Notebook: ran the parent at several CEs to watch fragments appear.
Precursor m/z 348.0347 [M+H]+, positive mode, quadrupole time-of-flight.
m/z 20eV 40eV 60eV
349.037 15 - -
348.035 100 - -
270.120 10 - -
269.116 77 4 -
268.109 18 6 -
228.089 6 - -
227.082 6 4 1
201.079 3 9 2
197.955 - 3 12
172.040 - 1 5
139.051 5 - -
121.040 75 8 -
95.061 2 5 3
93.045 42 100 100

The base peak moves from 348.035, C15H15BrN3O2+, at the lowest energy to 93.045, C5H5N2+, at the highest.
Fragment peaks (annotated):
269.116 C15H15N3O2+; 268.109 C15H14N3O2+; 197.955 C7H5BrNO+; 121.040 C6H5N2O+; 93.045 C5H5N2+
What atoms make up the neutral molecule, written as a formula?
C15H14BrN3O2
SMILES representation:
N1(C(=O)c2cnc(C)cn2)CC(C)Oc2ccc(Br)cc21
Name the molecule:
6-bromo-2-methyl-4-(5-methylpyrazine-2-carbonyl)-3,4-dihydro-2H-1,4-benzoxazine
